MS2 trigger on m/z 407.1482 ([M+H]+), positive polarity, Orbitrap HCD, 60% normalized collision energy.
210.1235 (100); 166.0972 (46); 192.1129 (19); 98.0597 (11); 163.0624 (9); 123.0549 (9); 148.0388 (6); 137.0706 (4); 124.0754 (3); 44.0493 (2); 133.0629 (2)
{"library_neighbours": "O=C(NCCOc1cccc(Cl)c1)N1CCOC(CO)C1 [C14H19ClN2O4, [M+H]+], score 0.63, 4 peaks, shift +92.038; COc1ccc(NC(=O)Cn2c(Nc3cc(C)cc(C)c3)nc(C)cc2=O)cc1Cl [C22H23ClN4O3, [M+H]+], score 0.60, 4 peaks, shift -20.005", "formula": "C19H23ClN4O4", "groups": "amide; methoxy; benzene ring; morpholine; pyrimidine; aryl chloride", "smiles": "C1COCCN1c1nc(CC)cc(=O)n1CC(=O)Nc1ccc(OC)c(Cl)c1", "name": "N-(3-CHLORO-4-METHOXYPHENYL)-2-[4-ETHYL-2-(MORPHOLIN-4-YL)-6-OXO-1,6-DIHYDROPYRIMIDIN-1-YL]ACETAMIDE"}
